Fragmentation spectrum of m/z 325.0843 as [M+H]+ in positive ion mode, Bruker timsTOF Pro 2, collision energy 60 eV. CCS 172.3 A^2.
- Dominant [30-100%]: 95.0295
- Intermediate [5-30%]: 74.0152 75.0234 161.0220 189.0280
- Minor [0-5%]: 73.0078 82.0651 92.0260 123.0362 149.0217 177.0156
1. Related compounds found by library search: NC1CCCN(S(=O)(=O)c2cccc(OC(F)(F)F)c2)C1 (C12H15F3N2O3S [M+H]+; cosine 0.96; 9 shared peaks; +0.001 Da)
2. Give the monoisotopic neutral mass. 324.0755
3. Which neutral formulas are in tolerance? C11H20ClF3O3S (-1.1 ppm), C8H15F3N2O8 (-3.2 ppm), C12H15F3N2O3S (+4.6 ppm), C10H19ClF2O7 (-5.3 ppm), C15H14F2N2O2S (+8.1 ppm); 84 CHNOPSFCl formulas within 10 ppm
4. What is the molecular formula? C12H15F3N2O3S
5. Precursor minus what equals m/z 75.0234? C6H13F3N2O3S
6. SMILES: NC1CCCN(S(=O)(=O)c2ccc(OC(F)(F)F)cc2)C1
7. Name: 1-[4-(trifluoromethoxy)benzenesulfonyl]piperidin-3-amine
